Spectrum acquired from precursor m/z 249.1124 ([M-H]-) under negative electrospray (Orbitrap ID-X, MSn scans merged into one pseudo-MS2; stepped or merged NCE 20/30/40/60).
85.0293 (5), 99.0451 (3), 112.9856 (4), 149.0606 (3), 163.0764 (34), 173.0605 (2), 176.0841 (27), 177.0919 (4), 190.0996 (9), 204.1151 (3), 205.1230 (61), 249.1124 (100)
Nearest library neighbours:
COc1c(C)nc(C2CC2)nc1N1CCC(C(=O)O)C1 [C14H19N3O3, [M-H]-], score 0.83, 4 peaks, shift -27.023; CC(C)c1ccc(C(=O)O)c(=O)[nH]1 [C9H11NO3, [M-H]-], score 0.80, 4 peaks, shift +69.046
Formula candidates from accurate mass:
C9H19ClN4O2 (+0.1 ppm), C12H20F2OS (-2.5 ppm), C7H15FN6O3 (+2.8 ppm), C14H18O4 (-3.3 ppm); 6 CHNOPSFCl formulas within 5 ppm
What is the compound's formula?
C14H18O4
Which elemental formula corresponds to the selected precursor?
C14H17O4-
Chemical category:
1-benzopyrans
Structure, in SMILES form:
Cc1c(C)c2c(c(C)c1O)CCC(C)(C(=O)O)O2
What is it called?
Trolox
